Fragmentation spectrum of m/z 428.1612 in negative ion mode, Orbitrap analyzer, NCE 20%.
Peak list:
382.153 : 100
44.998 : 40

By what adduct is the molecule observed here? [M+HCOO]-
Q: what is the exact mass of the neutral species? 383.1634
Possible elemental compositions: C16H31ClNO5P (+0.4 ppm), C16H22F5N3O2 (-0.6 ppm), C24H21N3O2 (-1.0 ppm), C17H21N9S (-2.8 ppm), C11H25F4N5O3S (+4.1 ppm); 42 CHNOPSFCl formulas within 5 ppm
What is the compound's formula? C24H21N3O2
What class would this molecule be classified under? Indoles and derivatives / Indoles
Best-matching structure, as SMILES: O=C(NCCc1c[nH]c2ccccc12)c1cc2occc2n1Cc1ccccc1
